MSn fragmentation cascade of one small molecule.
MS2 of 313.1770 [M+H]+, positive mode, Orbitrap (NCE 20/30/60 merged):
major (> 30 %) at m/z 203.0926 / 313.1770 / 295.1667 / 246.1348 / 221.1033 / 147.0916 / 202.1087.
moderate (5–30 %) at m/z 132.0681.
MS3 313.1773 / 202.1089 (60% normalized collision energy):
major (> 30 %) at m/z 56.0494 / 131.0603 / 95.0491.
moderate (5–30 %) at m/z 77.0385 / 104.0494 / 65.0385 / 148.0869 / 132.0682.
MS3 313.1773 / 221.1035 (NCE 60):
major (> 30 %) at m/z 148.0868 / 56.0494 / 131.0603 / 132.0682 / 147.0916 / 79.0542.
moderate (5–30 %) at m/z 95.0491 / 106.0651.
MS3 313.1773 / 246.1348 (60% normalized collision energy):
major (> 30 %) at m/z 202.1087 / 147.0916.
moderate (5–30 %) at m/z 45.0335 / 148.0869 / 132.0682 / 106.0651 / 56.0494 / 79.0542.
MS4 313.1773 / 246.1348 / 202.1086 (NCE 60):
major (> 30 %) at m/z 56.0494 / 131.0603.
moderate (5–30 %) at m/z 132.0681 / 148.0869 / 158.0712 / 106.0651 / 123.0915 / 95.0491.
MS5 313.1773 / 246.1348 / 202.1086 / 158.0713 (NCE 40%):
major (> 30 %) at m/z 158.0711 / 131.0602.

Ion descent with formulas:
C16H21N6O+, minus C6H9NO gives C10H12N5+
C16H21N6O+, minus C4H5N gives C12H16N5O+, minus C2H4O gives C10H12N5+, minus CH4N2 gives C9H8N3+
FORMULA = C16H20N6O
SMILES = n1c(C)c(-c2cc(C(=O)NCCn3cccc3)[nH]n2)c(C)n1C
